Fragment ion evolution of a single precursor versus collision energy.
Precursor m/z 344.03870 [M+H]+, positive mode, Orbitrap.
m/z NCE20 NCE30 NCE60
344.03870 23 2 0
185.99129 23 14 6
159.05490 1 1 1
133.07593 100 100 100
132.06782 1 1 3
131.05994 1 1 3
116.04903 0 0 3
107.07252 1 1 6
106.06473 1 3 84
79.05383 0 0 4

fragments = 185.99129 C7H9BrN+; 133.07593 C8H9N2+; 106.06473 C7H8N+
formula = C16H14BrN3O
smiles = Cc1cc(Br)ccc1NC(=O)Nc1c[nH]c2ccccc12
